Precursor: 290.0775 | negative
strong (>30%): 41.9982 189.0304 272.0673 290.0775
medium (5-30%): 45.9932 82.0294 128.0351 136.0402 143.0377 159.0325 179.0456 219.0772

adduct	[M-H]-
neutral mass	291.0855
candidate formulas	C6H16ClF2N7S (+1.1 ppm), C11H15F2N3O2S (-1.8 ppm), C8H13F4N3O4 (+1.9 ppm), C13H13N3O5 (-2.6 ppm), C9H9F4N7 (-2.7 ppm); 16 CHNOPSFCl formulas within 5 ppm
formula	C13H13N3O5
rdbe	9
smiles	Cc1c(C(=O)NC2CCC(=O)NC2=O)cccc1[N+](=O)[O-]
instrument	Orbitrap ID-X, MSn scans merged into one pseudo-MS2
collision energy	NCE 20/30/40/60 merged
